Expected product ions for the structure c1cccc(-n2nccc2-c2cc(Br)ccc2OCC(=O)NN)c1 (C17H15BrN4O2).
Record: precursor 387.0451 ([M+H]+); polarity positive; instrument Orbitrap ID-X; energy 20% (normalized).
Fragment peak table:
73.039 23
248.094 31
314.005 107
315.013 179
327.013 47
370.018 63
387.045 999
